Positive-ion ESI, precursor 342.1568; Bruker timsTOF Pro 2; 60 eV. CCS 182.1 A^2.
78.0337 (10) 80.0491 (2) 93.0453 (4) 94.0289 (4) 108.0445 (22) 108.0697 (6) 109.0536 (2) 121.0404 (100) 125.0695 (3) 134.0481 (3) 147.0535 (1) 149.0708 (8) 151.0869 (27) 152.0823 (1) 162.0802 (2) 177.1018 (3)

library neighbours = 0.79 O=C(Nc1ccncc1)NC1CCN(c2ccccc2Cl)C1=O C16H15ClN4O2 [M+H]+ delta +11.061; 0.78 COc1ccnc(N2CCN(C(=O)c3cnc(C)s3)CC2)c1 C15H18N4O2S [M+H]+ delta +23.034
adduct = [M+H]+
candidate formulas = C11H25Cl2N7O (-0.7 ppm), C17H19N5O3 (+2.2 ppm), C14H23ClF3N3O (+4.0 ppm), C12H20ClN9O (+4.7 ppm), C14H23N5O3S (-7.7 ppm); 43 CHNOPSFCl formulas within 10 ppm
formula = C17H19N5O3
smiles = COc1ccnc(N2CCN(C(=O)C(=O)Nc3cccnc3)CC2)c1
